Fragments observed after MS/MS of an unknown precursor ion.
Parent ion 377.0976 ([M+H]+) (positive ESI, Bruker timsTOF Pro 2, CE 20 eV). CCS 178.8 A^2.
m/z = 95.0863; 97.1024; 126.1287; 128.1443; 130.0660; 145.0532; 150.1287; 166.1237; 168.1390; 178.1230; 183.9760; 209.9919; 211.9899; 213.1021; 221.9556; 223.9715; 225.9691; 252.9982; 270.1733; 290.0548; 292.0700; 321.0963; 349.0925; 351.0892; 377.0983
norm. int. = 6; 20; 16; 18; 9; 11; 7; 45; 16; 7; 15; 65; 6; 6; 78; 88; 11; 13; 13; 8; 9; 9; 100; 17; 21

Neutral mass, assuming [M+H]+: 377.0976 - 1.0073 = 376.0903 Da.
Allowing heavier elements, C17H21BrN4O fits at +1.2 ppm (RDBE 9).
Going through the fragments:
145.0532 C7H5N4+, loss of C10H17BrO
128.1443 C8H18N+, loss of C9H4BrN3O
126.1287 C8H16N+, loss of C9H6BrN3O
97.1024 C7H13+, loss of C10H9BrN4O
95.0863 C7H11+, loss of C10H11BrN4O
Pretty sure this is 1-(2-bromophenyl)-N-(cyclohexylmethyl)-N-methyl-1H-1,2,3-triazole-4-carboxamide, C17H21BrN4O, SMILES c1(-n2cc(C(=O)N(C)CC3CCCCC3)nn2)ccccc1Br.
